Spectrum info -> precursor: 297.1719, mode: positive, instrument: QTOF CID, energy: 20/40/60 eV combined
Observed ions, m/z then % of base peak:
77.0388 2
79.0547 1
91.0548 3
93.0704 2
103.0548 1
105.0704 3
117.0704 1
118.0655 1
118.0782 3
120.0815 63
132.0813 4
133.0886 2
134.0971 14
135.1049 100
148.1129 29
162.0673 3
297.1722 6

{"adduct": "[M+H]+", "neutral_mass": "296.1637", "precursor_ion": "C17H21N4O+", "fragments": "148.1129 C10H14N+, 135.1049 C9H13N+, 134.0971 C9H12N+, 132.0813 C9H10N+, 120.0815 C8H10N+", "diagnostic_ions": "77.0388 = phenyl", "formula": "C17H20N4O", "rdbe": "10", "groups": "aniline nitrogen; benzene ring; pyrazole", "name": "N,2,5-trimethyl-N-{[3-(1-methyl-1H-pyrazol-4-yl)-1,2-oxazol-5-yl]methyl}aniline", "smiles": "Cc1ccc(C)c(N(C)Cc2cc(-c3cnn(C)c3)no2)c1"}
